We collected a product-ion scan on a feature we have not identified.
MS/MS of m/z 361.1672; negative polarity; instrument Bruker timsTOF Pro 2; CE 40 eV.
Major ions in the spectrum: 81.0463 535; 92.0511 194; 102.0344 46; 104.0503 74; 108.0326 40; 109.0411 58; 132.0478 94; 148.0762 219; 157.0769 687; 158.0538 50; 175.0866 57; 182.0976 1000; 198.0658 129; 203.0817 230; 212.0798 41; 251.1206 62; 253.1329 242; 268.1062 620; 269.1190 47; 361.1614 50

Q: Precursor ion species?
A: [M-H]-
Q: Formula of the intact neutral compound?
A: C21H22N4O2
Q: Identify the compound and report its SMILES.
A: CCNC(=O)c1cccc(CNC(=O)c2cnc(C)n2-c2ccccc2)c1
Q: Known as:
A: N-{[3-(ethylcarbamoyl)phenyl]methyl}-2-methyl-1-phenyl-1H-imidazole-5-carboxamide
